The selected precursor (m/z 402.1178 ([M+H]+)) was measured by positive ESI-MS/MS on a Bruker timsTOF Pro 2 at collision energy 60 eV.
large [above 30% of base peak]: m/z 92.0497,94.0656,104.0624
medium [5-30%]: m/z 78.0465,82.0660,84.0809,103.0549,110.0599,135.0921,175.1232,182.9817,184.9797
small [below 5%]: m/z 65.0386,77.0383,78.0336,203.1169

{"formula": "C20H24BrN3O", "smiles": "CC(NC(=O)C1CCCN(Cc2cccnc2)C1)c1ccc(Br)cc1", "name": "N-[1-(4-bromophenyl)ethyl]-1-[(pyridin-3-yl)methyl]piperidine-3-carboxamide"}
